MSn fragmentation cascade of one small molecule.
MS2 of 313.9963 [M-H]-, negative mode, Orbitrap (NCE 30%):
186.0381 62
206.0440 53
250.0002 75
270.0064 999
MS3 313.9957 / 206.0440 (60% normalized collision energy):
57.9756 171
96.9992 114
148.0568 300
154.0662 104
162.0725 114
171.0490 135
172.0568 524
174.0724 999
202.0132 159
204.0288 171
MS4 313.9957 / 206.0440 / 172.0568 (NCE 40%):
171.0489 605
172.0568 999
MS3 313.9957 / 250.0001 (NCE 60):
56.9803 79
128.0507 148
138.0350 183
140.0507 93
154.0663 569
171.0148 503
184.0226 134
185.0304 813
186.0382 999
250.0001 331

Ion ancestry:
C12H9FNO4S2-, minus CHFO2 gives C11H8NO2S2-
Formula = C12H10FNO4S2
Smiles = Cc1ccc(F)c(NS(=O)(=O)c2ccsc2)c1C(=O)O
